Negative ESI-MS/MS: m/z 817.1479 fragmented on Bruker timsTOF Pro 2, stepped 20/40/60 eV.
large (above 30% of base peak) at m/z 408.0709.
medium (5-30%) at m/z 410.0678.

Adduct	[2M-H]-
Neutral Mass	409.0766
Formula	C17H19N3O5S2
Precursor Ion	C34H37N6O10S4-
